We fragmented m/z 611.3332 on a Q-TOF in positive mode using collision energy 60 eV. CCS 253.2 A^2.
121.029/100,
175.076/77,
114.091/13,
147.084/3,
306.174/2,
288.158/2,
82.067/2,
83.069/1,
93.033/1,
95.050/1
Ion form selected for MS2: [2M+H]+
What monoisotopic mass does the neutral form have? 305.1627
Formula: C17H23NO4
Product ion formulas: 175.076 C11H11O2+, 121.029 C7H5O2+, 114.091 C6H12NO+
In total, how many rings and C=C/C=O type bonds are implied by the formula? 7
Structure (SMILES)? COC1CC(CO)N(C(=O)c2ccc(OCC3CC3)cc2)C1
